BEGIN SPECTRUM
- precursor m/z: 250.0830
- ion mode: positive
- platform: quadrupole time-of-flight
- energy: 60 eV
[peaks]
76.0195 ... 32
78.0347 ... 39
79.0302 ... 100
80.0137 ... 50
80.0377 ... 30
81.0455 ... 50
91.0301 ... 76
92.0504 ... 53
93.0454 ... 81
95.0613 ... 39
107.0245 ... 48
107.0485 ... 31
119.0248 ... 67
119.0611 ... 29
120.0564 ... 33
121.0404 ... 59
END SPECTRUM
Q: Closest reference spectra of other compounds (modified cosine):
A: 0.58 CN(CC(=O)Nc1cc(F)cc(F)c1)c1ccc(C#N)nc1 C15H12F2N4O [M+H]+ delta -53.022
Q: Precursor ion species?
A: [M+H]+
Q: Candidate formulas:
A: C6H14F3N3O2S (-0.6 ppm), C11H11N3O4 (+3.1 ppm), C7H15F3NO3P (+6.3 ppm), C6H12ClN7O2 (+6.5 ppm), C12H12FN3S (+8.5 ppm); 18 CHNOPSFCl formulas within 10 ppm
Q: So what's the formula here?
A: C11H11N3O4
Q: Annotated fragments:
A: 121.0404 C6H5N2O+; 120.0564 C6H6N3+; 119.0248 C6H3N2O+; 93.0454 C5H5N2+; 91.0301 C5H3N2+; 80.0137 C4H2NO+
Q: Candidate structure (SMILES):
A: Cc1noc2ncc(NC(=O)C(C)C(=O)O)cc12
